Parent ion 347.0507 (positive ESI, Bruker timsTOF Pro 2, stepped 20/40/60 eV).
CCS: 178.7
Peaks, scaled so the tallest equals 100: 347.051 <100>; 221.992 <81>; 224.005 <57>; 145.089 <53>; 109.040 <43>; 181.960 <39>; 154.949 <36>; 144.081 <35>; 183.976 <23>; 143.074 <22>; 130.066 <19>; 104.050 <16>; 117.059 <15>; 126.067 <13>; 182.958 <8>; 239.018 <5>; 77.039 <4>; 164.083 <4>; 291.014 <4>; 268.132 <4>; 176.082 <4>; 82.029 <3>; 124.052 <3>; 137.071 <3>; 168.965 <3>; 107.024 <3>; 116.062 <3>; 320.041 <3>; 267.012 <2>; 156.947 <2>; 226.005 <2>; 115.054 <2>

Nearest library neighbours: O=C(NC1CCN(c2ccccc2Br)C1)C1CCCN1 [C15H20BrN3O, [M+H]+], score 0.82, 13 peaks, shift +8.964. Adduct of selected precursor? [M+H]+. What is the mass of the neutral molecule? 346.0429. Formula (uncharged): C15H15BrN4O. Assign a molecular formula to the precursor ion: C15H16BrN4O+. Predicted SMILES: O=C(NC1CCN(c2ccc(Br)cc2)C1)c1ccnnc1.
